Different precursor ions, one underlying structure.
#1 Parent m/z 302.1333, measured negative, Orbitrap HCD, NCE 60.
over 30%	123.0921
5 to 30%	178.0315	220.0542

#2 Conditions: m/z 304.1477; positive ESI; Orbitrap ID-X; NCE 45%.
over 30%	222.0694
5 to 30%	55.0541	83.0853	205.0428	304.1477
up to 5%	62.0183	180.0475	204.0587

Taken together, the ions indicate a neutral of 303.1406 from 302.1333 as [M-H]-; 303.1404 from 304.1477 as [M+H]+.
1. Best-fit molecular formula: C16H21N3OS
2. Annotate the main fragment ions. from the [M-H]- precursor, 220.0542 C10H10N3OS-
3. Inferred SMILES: O=c1[nH]c(NC2CCCCC2)nc2sc3c(c12)CCCC3
4. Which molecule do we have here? 2-(cyclohexylamino)-5,6,7,8-tetrahydro[1]benzothieno[2,3-d]pyrimidin-4(3H)-one
